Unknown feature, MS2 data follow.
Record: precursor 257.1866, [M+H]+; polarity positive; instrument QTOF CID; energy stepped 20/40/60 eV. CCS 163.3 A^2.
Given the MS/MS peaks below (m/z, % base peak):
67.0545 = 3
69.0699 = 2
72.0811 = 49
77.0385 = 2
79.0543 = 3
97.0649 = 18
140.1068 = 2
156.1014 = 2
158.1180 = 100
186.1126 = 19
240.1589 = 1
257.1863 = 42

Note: [M+H]+ assumed; M = 257.1866 - 1.0073 = 256.1793 Da.
10 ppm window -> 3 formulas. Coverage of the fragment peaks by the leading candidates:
C13H24N2O3 +2.5 ppm, 99%
C11H21FN6 -7.2 ppm, 39%
C13H24F4 -8.2 ppm, 0%
C13H24N2O3 explains m/z 158.1180 as C8H16NO2+, a fragment for which C11H21FN6 has no subformula.
Final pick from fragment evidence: C13H24N2O3, at +2.5 ppm, RDBE 3.
Diagnostic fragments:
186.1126 C9H16NO3+, loss of C4H9N
158.1180 C8H16NO2+, loss of C5H9NO
97.0649 C6H9O+, loss of C7H16N2O2
72.0811 C4H10N+, loss of C9H15NO3
67.0545 C5H7+, loss of C8H18N2O3
Candidate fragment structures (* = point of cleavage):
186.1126 *C(=O)N1CCOC2(CCOCC2)C1
158.1180 *N1CCOC2(CCOCC2)C1
97.0649 *CC1(*)CCOCC1
72.0811 *C(N)CCC
The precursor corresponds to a C13H24N2O3 species with structure CCCC(N)C(=O)N1CCOC2(CCOCC2)C1.
No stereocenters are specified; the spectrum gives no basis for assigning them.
